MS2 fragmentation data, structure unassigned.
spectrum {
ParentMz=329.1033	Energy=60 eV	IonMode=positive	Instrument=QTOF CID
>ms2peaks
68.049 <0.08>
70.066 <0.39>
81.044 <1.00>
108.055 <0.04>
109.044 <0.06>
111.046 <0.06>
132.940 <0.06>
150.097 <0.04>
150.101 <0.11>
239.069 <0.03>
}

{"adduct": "[M+Na]+", "neutral_mass": "306.1150", "fragments": "150.101 C8H12N3+, 81.044 C4H5N2+, 70.066 C4H8N+", "diagnostic_ions": "70.066 = pyrrolinium (proline/pyrrolidine immonium)", "formula": "C14H18N4O2S", "rdbe": "8", "smiles": "CCOC(=O)c1csc(C2CCCN2Cc2cc[nH]n2)n1", "name": "ethyl 2-{1-[(1H-pyrazol-3-yl)methyl]pyrrolidin-2-yl}-1,3-thiazole-4-carboxylate"}
